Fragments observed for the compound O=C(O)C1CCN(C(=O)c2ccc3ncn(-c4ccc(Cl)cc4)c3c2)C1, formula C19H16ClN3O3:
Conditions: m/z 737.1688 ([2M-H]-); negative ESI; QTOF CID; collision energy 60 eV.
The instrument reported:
x = [227.0385,270.0435,324.0907];
I = [191,225,1000];
ion = ["C13H8ClN2-","C14H9ClN3O-","C18H15ClN3O-"]
Ion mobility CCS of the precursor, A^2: 248.6
